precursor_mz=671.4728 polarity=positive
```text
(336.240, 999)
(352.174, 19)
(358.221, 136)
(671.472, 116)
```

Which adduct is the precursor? [2M+H]+. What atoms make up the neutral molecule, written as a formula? C17H29N5O2. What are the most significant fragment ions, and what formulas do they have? 336.240 C17H30N5O2+. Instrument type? Bruker timsTOF Pro 2. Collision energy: 20 eV. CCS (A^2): 254.3.
